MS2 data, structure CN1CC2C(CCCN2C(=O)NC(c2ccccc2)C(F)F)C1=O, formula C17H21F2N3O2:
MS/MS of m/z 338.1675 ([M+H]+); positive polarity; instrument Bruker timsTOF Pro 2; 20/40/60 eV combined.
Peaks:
{"peaks": [[84.081,6],[91.055,17],[96.045,6],[96.081,13],[99.056,3],[110.060,4],[111.056,6],[124.076,20],[125.074,5],[126.092,12],[137.108,2],[138.091,12],[141.051,11],[152.095,3],[153.103,30],[155.118,53],[181.098,100],[338.167,9]]}
